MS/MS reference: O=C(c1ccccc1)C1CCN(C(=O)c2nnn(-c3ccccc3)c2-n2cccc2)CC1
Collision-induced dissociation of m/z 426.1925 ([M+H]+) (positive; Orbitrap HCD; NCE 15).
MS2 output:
105.0334 | 0.48 / 173.0960 | 0.23 / 181.0760 | 0.37 / 183.0915 | 0.12 / 188.1069 | 0.39 / 209.0709 | 1.00 / 211.0865 | 0.98 / 216.1018 | 0.28 / 234.1125 | 0.18 / 331.1436 | 0.11 / 398.1858 | 0.30 / 426.1916 | 0.21
